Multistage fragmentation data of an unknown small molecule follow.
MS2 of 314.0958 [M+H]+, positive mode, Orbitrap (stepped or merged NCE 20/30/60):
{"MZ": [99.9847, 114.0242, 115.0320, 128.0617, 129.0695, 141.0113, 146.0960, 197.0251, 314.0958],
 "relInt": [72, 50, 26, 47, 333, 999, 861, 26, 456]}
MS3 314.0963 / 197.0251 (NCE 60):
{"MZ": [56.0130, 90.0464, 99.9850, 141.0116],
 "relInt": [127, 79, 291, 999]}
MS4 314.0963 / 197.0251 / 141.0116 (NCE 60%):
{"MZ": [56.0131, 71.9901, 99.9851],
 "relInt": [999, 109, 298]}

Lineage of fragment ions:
C16H16N3O2S+, minus C9H9 gives C7H7N3O2S+, minus C2H2NO gives C5H5N2OS+
Q: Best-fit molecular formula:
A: C16H15N3O2S
Q: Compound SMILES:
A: N12C(=O)N(c3cc(C)ns3)C(=O)C1CCC2c1ccccc1
